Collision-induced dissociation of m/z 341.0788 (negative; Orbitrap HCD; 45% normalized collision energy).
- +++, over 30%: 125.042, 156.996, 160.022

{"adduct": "[M-H]-", "neutral_mass": "342.0861", "candidate_formulas": "C18H18N2OS2 (+0.1 ppm), C10H14N8O4S (+0.6 ppm), C16H20FO3PS (+1.7 ppm), C20H13F3O2 (-2.0 ppm); 49 CHNOPSFCl formulas within 5 ppm", "formula": "C18H18N2OS2", "groups": "amide, pyridine, thiophene", "smiles": "Cc1ccsc1CCC(=O)NCc1ccnc(-c2ccsc2)c1"}
